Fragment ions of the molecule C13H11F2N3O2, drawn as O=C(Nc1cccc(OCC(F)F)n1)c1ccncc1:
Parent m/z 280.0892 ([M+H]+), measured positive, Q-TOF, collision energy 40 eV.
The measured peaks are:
{"mz_values": [79.042, 80.050, 119.025, 137.035, 159.079, 173.072, 186.067, 187.075, 201.048, 214.062, 215.069, 252.096],
 "intensity_values": [85, 60, 15, 13, 10, 13, 100, 95, 48, 12, 25, 31],
 "ion": ["C5H5N+", "C5H6N+", "", "C6H5N2O2+", "", "", "", "", "C8H7F2N2O2+", "C11H8N3O2+", "C11H9N3O2+", "C12H12F2N3O+"]}
